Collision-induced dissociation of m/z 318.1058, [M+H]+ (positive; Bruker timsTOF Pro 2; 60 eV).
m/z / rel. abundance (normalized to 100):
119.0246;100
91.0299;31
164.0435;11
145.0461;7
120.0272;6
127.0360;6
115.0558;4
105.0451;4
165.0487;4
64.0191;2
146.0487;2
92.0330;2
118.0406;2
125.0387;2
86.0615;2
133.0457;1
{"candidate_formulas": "C16H13F2N3O2 (+3.0 ppm), C9H16N7O4P (-5.1 ppm), C15H15N3O5 (-8.3 ppm); 54 CHNOPSFCl formulas within 10 ppm", "formula": "C16H13F2N3O2", "fragments": "127.0360 C7H5F2+; 105.0451 C6H5N2+", "smiles": "N#Cc1cc(C(=O)N2CC(O)CC2c2cc(F)ccc2F)c[nH]1"}
